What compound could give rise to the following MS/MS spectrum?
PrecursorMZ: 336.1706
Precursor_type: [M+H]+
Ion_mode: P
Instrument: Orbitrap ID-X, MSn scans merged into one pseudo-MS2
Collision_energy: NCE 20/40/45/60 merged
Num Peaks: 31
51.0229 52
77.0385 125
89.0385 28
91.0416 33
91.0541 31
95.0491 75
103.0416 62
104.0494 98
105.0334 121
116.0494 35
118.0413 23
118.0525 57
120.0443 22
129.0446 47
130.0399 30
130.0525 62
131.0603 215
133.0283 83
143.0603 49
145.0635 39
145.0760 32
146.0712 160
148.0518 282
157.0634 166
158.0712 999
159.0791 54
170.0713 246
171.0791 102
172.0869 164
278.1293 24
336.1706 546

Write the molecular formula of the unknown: C20H21N3O2
Suggested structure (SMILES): COc1cccc(C2CCN(c3ncnc4ccccc34)C2)c1OC
